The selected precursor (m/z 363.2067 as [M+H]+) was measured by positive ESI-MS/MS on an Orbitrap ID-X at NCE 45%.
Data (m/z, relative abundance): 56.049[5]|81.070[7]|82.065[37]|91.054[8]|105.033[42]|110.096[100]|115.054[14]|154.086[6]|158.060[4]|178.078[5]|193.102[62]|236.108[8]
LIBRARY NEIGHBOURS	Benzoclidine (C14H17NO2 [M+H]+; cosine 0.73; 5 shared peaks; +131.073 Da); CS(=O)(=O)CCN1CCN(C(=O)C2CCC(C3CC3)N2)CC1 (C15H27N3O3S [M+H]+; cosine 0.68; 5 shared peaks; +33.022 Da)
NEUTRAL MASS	362.1994
CANDIDATE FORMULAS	C23H26N2O2 (0.0 ppm), C16H31F4O2P (-1.0 ppm), C16H26N8S (-1.9 ppm); 21 CHNOPSFCl formulas within 5 ppm
FORMULA	C23H26N2O2
FRAGMENTS	236.108 C16H14NO+, 193.102 C15H13+, 115.054 C9H7+, 110.096 C7H12N+, 82.065 C5H8N+
CLASS	Tetrahydroisoquinolines / 1-phenyltetrahydroisoquinolines
SMILES	O=C(OC1CN2CCC1CC2)N1CCc2ccccc2C1c1ccccc1
NAME	Solifenacin
